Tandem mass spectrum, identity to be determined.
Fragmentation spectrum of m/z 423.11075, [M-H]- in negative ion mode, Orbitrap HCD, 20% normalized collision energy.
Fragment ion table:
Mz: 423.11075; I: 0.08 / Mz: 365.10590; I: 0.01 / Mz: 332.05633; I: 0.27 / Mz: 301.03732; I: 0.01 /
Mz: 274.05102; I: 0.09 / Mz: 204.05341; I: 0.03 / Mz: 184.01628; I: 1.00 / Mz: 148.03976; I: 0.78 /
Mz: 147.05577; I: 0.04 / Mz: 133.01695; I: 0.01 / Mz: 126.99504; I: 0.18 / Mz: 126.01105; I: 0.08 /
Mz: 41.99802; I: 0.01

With [M-H]- as the ion type, we get M = 423.11075 + 1.0073 = 424.1180.
My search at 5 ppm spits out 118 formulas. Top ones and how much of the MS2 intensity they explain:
C17H16N10O2S +0.4 ppm, 100%
C21H17FN4O5 -0.6 ppm, 100%
C23H21ClN2O4 -2.3 ppm, 100%
Tie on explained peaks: C23H21ClN2O4 vs C17H16N10O2S. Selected C23H21ClN2O4 at -2.3 ppm, RDBE 14.
The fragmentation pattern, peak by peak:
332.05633 C16H13ClN2O4-, loss of C7H7
204.05341 C10H8N2O3-, loss of C13H12ClO
184.01628 C8H7ClNO2-, loss of C15H13NO2
148.03976 C8H6NO2-, loss of C15H14ClNO2
147.05577 C8H7N2O-, loss of C15H13ClO3
126.99504 C6H4ClO-, loss of C17H16N2O3
Substructures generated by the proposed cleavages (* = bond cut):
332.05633 *Oc1c(C=NNC(=O)COc2ccc(Cl)cc2)cccc1OC
184.01628 *NC(=O)COc1ccc(Cl)cc1
147.05577 *NN=Cc1cccc(OC)c1*
126.99504 *Oc1ccc(Cl)cc1
Verdict: COc1cccc(C=NNC(=O)COc2ccc(Cl)cc2)c1OCc1ccccc1 (formula C23H21ClN2O4).
